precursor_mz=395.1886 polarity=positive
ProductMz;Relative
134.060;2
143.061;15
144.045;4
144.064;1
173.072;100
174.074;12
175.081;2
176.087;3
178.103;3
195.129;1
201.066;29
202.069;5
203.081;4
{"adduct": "[M+H]+", "formula": "C22H23FN4O2", "smiles": "c1ccc(C)c2ncn(CC(=O)NCC3CCN(c4ccc(F)cc4)C3)c(=O)c12", "name": "N-{[1-(4-fluorophenyl)pyrrolidin-3-yl]methyl}-2-(8-methyl-4-oxo-3,4-dihydroquinazolin-3-yl)acetamide", "instrument": "Bruker timsTOF Pro 2", "collision_energy": "40 eV", "ccs": "184.9"}
